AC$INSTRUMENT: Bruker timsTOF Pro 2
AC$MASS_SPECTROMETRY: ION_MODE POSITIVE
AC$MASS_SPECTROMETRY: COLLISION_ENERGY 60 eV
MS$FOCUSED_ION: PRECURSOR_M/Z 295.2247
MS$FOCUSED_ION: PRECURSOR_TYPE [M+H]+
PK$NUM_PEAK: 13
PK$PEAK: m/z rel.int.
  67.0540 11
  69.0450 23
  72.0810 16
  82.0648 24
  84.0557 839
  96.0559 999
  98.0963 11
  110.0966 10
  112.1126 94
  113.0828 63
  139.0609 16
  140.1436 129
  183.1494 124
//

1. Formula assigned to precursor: C14H27N6O+
2. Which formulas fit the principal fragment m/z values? 140.1436 C9H18N+; 96.0559 C4H6N3+; 84.0557 C3H6N3+
3. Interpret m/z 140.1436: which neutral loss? C5H9N5O
4. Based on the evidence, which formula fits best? C14H26N6O
5. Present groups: tertiary amine, urea, piperidine
6. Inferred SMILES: C(=O)(NCCC1CCN(CC)CC1)NCc1ncnn1C
7. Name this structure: 1-[2-(1-ethylpiperidin-4-yl)ethyl]-3-[(1-methyl-1H-1,2,4-triazol-5-yl)methyl]urea
